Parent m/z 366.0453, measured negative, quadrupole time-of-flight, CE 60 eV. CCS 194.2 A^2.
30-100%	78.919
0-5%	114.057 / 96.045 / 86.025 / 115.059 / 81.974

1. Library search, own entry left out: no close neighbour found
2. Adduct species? [M-H]-
3. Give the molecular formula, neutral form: C15H18BrN3O3
4. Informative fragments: 78.919 = bromide
5. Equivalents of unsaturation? 8
6. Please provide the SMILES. CC1Cc2c(C(=O)N(C)Cc3ccc(Br)o3)n[nH]c2C(C)O1
